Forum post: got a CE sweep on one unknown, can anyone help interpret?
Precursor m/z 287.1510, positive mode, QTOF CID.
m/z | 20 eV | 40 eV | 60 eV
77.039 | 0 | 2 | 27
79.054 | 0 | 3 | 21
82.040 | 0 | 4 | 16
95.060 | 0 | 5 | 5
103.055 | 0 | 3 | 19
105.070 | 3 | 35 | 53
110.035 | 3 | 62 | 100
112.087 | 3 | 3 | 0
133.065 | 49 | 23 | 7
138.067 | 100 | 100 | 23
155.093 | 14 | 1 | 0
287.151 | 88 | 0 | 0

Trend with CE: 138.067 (C6H8N3O+) dominant early, 110.035 (C4H4N3O+) dominant late.
Note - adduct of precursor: [M+H]+
Based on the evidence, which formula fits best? C15H18N4O2
Which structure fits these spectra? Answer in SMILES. N(C(=O)NC1CCOc2ccccc21)c1cnn(CC)c1
